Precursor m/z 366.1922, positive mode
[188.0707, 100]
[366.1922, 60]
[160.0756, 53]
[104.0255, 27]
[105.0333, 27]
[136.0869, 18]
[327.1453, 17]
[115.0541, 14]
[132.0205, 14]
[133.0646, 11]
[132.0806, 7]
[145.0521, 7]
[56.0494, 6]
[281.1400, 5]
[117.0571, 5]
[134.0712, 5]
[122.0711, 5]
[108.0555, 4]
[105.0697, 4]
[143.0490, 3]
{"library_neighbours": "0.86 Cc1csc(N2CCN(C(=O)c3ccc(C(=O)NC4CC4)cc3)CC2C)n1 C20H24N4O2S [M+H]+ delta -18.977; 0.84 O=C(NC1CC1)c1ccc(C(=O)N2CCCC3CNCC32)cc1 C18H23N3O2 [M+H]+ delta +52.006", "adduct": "[M+H]+", "candidate_formulas": "C16H28FNO7 (-0.2 ppm), C20H23N5O2 (-0.7 ppm), C17H32FNO2S2 (-2.5 ppm), C13H28FN7S2 (+4.8 ppm); 20 CHNOPSFCl formulas within 5 ppm", "formula": "C20H23N5O2", "precursor_ion": "C20H24N5O2+", "diagnostic_ions": "105.0333 = benzoyl", "smiles": "C1CC1NC(=O)c1ccc(C(=O)N2CCCN(c3cccnn3)CC2)cc1", "instrument": "Orbitrap ID-X", "collision_energy": "NCE 20/45/60 merged"}
